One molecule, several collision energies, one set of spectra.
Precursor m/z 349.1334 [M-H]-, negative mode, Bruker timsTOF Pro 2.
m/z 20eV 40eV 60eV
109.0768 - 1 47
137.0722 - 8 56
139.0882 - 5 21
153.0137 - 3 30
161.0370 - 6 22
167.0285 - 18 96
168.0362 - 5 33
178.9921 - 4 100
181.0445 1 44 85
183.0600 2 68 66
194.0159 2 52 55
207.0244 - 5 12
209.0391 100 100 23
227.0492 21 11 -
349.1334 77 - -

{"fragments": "227.0492 C9H11N2O3S-; 209.0391 C9H9N2O2S-; 207.0244 C9H7N2O2S-; 194.0159 C8H6N2O2S-; 183.0600 C8H11N2OS-; 181.0445 C8H9N2OS-; 168.0362 C7H8N2OS-; 167.0285 C7H7N2OS-", "formula": "C16H22N4O3S", "smiles": "CSc1nc(C)c(CCC(=O)OCCc2c(C)n[nH]c2C)c(=O)[nH]1"}
